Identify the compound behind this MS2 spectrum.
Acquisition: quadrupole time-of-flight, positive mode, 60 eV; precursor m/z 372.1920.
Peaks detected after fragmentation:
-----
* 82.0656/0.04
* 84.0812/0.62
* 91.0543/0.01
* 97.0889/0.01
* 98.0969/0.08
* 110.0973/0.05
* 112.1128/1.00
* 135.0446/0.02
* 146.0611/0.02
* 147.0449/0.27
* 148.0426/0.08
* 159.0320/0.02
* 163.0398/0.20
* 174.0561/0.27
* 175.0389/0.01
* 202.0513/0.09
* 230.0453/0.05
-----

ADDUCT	[M+H]+
NEUTRAL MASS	371.1845
PRECURSOR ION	C20H26N3O4+
FRAGMENTS	202.0513 C11H8NO3+, 174.0561 C10H8NO2+, 112.1128 C7H14N+, 98.0969 C6H12N+, 84.0812 C5H10N+
FORMULA	C20H25N3O4
RDBE	10
GROUPS	amide, tertiary amine, benzene ring, pyrrolidine
SMILES	CCN1CCCC1CN(C)C(=O)c1ncoc1-c1ccc2c(c1)OCCO2
